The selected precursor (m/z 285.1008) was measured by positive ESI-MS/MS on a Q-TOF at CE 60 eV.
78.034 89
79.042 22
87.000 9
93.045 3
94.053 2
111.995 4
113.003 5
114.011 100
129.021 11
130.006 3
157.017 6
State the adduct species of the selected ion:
[M+H]+
Monoisotopic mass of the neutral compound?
284.0928
Possible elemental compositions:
C9H18F2N4S2 (-2.0 ppm), C13H17ClN2O3 (+2.7 ppm), C12H17N2O4P (+3.3 ppm), C8H17FN4O4S (-6.8 ppm); 32 CHNOPSFCl formulas within 10 ppm
Predicted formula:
C13H17ClN2O3
Which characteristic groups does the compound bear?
carboxylic acid, amide, pyridine, aryl chloride
Write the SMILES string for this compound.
CCC(CC)(CC(=O)O)NC(=O)c1ccncc1Cl
